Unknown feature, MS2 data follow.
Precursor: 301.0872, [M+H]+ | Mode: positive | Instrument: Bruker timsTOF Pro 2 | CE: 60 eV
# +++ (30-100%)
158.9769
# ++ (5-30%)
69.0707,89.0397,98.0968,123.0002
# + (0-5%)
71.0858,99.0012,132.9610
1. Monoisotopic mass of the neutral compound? 300.0796
2. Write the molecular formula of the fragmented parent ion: C14H19Cl2N2O+
3. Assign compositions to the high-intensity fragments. 158.9769 C7H5Cl2+; 123.0002 C7H4Cl+; 98.0968 C6H12N+; 89.0397 C7H5+; 69.0707 C5H9+
4. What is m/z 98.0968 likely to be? C6H12N+
5. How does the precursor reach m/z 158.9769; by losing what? C7H14N2O
6. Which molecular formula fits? C14H18Cl2N2O
7. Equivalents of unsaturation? 6
8. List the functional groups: amide, secondary amine, benzene ring, piperidine, aryl chloride
9. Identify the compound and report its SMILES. CC1(NC(=O)Cc2cc(Cl)cc(Cl)c2)CCNCC1
